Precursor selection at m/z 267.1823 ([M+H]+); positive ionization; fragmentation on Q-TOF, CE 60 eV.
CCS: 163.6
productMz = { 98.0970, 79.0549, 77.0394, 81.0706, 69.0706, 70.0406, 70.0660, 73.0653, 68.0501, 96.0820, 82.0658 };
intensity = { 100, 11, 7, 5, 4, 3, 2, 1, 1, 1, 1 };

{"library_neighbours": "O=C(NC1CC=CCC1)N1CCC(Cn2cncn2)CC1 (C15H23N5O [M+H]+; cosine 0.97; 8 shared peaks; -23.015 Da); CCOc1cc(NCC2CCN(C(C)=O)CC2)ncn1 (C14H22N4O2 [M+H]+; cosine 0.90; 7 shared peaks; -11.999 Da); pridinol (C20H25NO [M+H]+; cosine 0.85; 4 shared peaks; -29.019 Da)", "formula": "C13H22N4O2", "precursor_ion": "C13H23N4O2+", "fragments": "98.0970 C6H12N+, 81.0706 C6H9+, 79.0549 C6H7+, 77.0394 C6H5+, 69.0706 C5H9+", "name": "(2S)-2-hydroxy-3-methyl-1-{4-[(1H-1,2,4-triazol-1-yl)methyl]piperidin-1-yl}butan-1-one", "smiles": "CC(C)C(O)C(=O)N1CCC(Cn2cncn2)CC1"}
